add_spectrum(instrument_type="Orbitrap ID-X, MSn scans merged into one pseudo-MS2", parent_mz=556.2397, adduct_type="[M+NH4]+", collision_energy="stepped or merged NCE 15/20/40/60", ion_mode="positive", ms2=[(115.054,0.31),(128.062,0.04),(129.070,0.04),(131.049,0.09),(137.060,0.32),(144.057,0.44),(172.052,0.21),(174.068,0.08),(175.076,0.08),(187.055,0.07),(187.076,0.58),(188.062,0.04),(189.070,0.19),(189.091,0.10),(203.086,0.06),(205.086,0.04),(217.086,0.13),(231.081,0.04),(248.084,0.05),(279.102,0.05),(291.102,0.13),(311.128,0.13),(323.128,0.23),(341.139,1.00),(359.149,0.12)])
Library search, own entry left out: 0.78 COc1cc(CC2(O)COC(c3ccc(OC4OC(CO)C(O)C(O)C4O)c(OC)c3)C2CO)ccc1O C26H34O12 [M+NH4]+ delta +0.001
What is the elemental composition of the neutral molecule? C26H34O12
Which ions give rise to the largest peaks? 341.139 C20H21O5+; 187.076 C12H11O2+; 144.057 C10H8O+
